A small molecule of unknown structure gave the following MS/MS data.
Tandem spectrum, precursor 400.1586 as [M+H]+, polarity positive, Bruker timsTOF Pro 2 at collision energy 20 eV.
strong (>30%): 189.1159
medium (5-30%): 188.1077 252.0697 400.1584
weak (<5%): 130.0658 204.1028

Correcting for [M+H]+, the parent compound comes out at 400.1586 - 1.0073 = 399.1513 Da.
Taking C22H25NO4S from the 115 candidates at 10 ppm (+2.2 ppm error, RDBE 11).
Consistent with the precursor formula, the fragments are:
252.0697 C12H14NO3S+, loss of C10H12O
189.1159 C12H15NO+, loss of C10H11O3S
188.1077 C12H14NO+, loss of C10H12O3S
130.0658 C9H8N+, loss of C13H18O4S
Annotation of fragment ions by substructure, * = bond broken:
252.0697 *S(=O)(=O)N1CC2(CCOCC2)c2ccccc21
189.1159 *N1CC2(CCOCC2)c2ccccc21
188.1077 *N1CC2(CCOCC2)c2ccccc21
The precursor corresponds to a C22H25NO4S species with structure c1cccc2c1C1(CCOCC1)CN2S(=O)(=O)c1cccc2c1OC(C)(C)C2.
